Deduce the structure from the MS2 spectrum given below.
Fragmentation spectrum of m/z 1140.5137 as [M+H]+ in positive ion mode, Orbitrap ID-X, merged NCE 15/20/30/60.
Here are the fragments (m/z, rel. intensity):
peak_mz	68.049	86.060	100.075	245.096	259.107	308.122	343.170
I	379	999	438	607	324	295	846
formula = C58H73N7O17
smiles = CCCCCOc1ccc(-c2ccc(-c3ccc(C(=O)NC4CC(O)C(O)NC(=O)C5C(O)C(C)CN5C(=O)C(C(C)O)NC(=O)C(C(O)C(O)c5ccc(O)cc5)NC(=O)C5CC(O)CN5C(=O)C(C(C)O)NC4=O)cc3)cc2)cc1
name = Anidulafungin
